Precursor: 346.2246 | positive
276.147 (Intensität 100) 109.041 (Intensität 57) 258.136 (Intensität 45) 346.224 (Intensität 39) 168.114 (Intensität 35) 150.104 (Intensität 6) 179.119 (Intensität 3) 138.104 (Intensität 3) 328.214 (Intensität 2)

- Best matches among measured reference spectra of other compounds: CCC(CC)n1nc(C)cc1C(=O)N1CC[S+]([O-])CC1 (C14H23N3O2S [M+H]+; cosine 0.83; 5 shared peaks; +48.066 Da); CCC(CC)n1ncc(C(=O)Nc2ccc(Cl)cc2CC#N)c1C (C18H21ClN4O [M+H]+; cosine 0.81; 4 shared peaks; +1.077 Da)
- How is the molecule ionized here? [M+H]+
- exact_mass_neutral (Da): 345.2165
- Proposed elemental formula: C18H27N5O2
- State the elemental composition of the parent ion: C18H28N5O2+
- Identify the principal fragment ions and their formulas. 276.147 C13H18N5O2+, 258.136 C13H16N5O+, 168.114 C8H14N3O+, 150.104 C8H12N3+, 109.041 C5H5N2O+
- Neutral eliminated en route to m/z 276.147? C5H10
- Proposed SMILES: CCC(CC)n1nc(C)cc1C(=O)Nc1cc(C2CCOCC2)[nH]n1
- Molecule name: 3-methyl-N-[5-(oxan-4-yl)-1H-pyrazol-3-yl]-1-(pentan-3-yl)-1H-pyrazole-5-carboxamide
- MS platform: Bruker timsTOF Pro 2
- Energy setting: 20/40/60 eV combined
- Collision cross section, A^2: 196.1
